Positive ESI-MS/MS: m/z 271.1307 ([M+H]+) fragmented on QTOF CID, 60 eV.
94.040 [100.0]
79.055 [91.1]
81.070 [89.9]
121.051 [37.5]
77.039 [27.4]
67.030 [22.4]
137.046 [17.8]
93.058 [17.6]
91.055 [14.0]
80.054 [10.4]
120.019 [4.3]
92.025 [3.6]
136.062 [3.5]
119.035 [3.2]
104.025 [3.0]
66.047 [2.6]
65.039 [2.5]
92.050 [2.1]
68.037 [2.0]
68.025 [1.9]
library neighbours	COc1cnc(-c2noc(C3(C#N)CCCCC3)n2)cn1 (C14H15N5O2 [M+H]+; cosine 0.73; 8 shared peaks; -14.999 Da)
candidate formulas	C13H14N6O (+1.9 ppm), C11H19N4O2P (-4.2 ppm), C12H24ClFOS (+5.1 ppm); 24 CHNOPSFCl formulas within 10 ppm
formula	C13H14N6O
fragments	121.051 C5H5N4+; 94.040 C4H4N3+; 81.070 C6H9+; 79.055 C6H7+; 77.039 C6H5+
smiles	N#CC1(c2nc(-c3nccc(N)n3)no2)CCCCC1
